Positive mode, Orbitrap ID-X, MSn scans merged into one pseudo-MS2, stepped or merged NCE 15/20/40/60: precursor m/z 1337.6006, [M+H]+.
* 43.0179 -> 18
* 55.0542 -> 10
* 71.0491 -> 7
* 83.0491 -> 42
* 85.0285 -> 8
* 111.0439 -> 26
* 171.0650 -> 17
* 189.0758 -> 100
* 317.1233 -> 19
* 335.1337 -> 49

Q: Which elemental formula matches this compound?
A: C62H96O31
Q: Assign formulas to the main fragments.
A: 335.1337 C14H23O9+; 317.1233 C14H21O8+; 189.0758 C8H13O5+; 83.0491 C5H7O+; 43.0179 C2H3O+
Q: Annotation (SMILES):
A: CC(=O)OC1C(C)OC(OC(=O)C23CCC(C)(C)CC2C2=CCC4C5(C)CC(O)C(OC6OC(C(=O)O)C(O)C(O)C6O)C(C)(C(=O)O)C5CCC4(C)C2(C)CC3)C(OC2OC(C)C(O)C(OC3OC(CO)C(O)C(O)C3O)C2O)C1OC1OC(CO)C(O)C(O)C1O
Q: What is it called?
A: Herniariasaponin 3
Q: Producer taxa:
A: Herniaria glabra
